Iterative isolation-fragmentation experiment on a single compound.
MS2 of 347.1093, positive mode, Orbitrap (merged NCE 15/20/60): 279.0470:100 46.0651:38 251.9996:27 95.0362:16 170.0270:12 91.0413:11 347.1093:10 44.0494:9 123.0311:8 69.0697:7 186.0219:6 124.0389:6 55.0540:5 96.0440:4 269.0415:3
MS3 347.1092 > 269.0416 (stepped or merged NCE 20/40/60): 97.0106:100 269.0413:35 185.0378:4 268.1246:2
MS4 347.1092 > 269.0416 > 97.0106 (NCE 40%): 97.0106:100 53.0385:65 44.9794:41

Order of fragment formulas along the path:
C14H23N2O4S2+ -(C3H10O2)-> C11H13N2O2S2+
Selected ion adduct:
[M+H]+
Which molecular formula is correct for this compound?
C14H22N2O4S2
Deduced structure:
CN(C)S(=O)(=O)c1cc(S(C)(=O)=O)ccc1NCC1CCC1
